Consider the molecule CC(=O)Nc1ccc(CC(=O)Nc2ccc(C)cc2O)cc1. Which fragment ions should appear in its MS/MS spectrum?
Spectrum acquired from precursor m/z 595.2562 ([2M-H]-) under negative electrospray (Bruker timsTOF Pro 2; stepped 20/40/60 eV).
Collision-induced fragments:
MZ = np.array([122.0614,146.0610,148.0413,174.0565,297.1254])
rel_int = np.array([41,2,3,58,100])
